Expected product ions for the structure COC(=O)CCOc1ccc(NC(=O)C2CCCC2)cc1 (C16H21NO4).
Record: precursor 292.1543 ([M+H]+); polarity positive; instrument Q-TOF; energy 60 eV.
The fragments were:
+++ (over 30%): 69.070 [C5H9+], 77.039 [C6H5+], 92.050 [C6H6N+], 94.065 [C6H8N+] | ++ (5 to 30%): 65.039 [C5H5+], 109.053 [C6H7NO+], 120.045 [C7H6NO+], 122.061 [C7H8NO+]
Ion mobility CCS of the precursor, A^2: 171.5
